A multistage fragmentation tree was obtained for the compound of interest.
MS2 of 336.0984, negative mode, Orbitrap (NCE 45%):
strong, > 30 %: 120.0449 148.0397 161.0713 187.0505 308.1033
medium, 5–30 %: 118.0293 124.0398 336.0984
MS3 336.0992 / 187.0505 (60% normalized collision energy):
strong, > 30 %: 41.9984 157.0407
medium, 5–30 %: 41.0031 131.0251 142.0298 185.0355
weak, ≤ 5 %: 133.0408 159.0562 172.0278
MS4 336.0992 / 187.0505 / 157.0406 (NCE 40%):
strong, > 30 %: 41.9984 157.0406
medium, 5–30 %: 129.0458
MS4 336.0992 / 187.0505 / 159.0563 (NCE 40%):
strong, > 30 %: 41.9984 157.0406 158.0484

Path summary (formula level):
C18H14N3O4-, minus C8H7NO2 gives C10H7N2O2-, minus CH2O gives C9H5N2O-
C18H14N3O4-, minus C8H7NO2 gives C10H7N2O2-, minus CO gives C9H7N2O-
Adduct	[M-H]-
Formula	C18H15N3O4
Smiles	O=C1CCc2cc(NC(=O)c3ccc4c(c3)OCC(=O)N4)ccc2N1
